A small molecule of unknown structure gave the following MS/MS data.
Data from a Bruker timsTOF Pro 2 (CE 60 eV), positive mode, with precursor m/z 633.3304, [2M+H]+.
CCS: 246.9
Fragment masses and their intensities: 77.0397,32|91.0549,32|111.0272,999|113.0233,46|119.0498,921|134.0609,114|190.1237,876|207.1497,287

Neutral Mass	316.1609
Precursor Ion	C36H49N4O2S2+
Fragments	207.1497 C12H19N2O+; 190.1237 C12H16NO+; 134.0609 C8H8NO+; 119.0498 C8H7O+; 111.0272 C6H7S+
Formula	C18H24N2OS
Rdbe	8
Smiles	CCC(C)NC(=O)c1cccc(CNC(C)c2cccs2)c1
